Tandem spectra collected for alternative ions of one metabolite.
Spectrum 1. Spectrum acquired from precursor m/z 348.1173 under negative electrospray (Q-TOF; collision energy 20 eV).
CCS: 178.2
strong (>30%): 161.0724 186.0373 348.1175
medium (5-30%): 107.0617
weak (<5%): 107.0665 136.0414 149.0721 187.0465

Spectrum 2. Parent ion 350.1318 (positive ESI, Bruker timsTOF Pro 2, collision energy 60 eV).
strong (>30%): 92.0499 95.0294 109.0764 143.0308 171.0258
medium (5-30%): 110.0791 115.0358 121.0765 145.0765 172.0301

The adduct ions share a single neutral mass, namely 349.1246 from 348.1173 as [M-H]-, 349.1245 from 350.1318 as [M+H]+.
1. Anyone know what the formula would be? C17H17F2N3O3
2. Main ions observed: from the [M-H]- precursor, 186.0373 C8H6F2NO2-; 161.0724 C9H9N2O-; 107.0617 C6H7N2-
3. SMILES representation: Cc1cccc(NC(=O)CCNC(=O)c2cccc(OC(F)F)c2)n1
